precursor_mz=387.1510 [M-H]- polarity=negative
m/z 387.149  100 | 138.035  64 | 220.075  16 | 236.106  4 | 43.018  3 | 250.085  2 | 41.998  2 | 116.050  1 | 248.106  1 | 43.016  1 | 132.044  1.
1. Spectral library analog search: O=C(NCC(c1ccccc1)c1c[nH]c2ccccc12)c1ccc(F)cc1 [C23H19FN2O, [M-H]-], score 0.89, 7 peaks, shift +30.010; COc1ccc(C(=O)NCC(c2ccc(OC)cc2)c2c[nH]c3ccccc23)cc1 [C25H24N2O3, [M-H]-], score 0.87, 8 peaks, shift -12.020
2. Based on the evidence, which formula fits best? C24H21FN2O2
3. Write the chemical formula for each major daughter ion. 236.106 C16H14NO-, 220.075 C15H10NO-
4. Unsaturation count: 15
5. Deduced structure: COc1ccc(C(CNC(=O)c2ccc(F)cc2)c2c[nH]c3ccccc23)cc1
6. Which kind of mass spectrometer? Orbitrap ID-X
7. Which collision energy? NCE 20%
